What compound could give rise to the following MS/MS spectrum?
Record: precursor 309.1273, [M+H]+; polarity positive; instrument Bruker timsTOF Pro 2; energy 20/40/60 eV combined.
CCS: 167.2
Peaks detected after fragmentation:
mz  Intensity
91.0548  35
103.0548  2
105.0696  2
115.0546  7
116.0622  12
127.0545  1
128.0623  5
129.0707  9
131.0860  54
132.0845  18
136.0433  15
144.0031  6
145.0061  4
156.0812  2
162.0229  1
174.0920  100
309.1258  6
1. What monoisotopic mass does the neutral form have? 308.1195
2. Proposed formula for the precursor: C15H21N2O3S+
3. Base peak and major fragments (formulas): 174.0920 C11H12NO+; 131.0860 C10H11+; 91.0548 C7H7+
4. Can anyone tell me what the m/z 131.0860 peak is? C10H11+
5. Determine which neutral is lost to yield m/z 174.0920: C4H9NO2S
6. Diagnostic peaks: 91.0548 = benzyl/tropylium
7. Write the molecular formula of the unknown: C15H20N2O3S
8. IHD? 7
9. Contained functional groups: urea; benzene ring
10. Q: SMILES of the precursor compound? c1ccc2c(c1)C(C)N(C(=O)N1CCS(=O)(=O)CC1)CC2
